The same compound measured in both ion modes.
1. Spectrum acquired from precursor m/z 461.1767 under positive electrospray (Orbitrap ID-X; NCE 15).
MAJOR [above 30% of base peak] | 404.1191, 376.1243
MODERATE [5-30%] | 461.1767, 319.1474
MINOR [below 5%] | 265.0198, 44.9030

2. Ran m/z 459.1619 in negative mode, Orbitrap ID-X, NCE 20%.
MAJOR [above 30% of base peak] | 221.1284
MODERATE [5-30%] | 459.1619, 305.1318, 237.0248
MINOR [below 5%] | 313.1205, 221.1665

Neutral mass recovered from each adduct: 460.1694 from 461.1767 as [M+H]+, 460.1692 from 459.1619 as [M-H]-.
FORMULA: C23H29ClN4O2S
SMILES: Cc1ncc(Cl)cc1NCc1ccc(C(=O)NC(CC2CCCC2)C(=O)NC2CC2)s1
